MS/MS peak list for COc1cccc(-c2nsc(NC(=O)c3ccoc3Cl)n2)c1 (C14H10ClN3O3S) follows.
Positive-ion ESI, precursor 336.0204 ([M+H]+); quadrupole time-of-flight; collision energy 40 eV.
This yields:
86.964 ... 58 / 92.957 ... 22
128.975 ... 1000 C5H2ClO2+ / 132.952 ... 59
134.061 ... 31 / 202.968 ... 53
CCS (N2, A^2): 173.2
